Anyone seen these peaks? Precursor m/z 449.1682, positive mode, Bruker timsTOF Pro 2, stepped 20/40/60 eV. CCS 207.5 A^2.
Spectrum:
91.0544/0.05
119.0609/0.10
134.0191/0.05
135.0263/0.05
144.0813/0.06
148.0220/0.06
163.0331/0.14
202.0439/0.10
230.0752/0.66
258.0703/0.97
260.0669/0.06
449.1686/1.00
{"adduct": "[M+H]+", "formula": "C21H28N4O3S2", "smiles": "CC(C)CN(C(=O)CSc1nc(C2CC2)n(-c2ccccc2)n1)C1CCS(=O)(=O)C1"}
